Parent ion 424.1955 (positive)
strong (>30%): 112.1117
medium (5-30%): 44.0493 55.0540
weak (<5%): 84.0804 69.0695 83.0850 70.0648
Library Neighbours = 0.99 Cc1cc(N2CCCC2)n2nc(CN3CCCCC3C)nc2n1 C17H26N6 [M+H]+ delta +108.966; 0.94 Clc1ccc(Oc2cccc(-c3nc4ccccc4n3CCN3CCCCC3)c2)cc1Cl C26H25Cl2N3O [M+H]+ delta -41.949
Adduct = [M+H]+
Neutral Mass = 423.1882
Candidate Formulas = C20H24F3N5O2 (0.0 ppm), C17H25F4N5O3 (-2.7 ppm), C23H31F2NS2 (+3.8 ppm); 58 CHNOPSFCl formulas within 5 ppm
Formula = C20H24F3N5O2
Diagnostic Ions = 84.0804 = tetrahydropyridinium (piperidine type)
Smiles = CC1CCCCN1CC(=O)Nc1ccc(F)c(NC(=O)c2cnn(C)c2C(F)F)c1
Instrument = Orbitrap ID-X
Collision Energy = 60% (normalized)
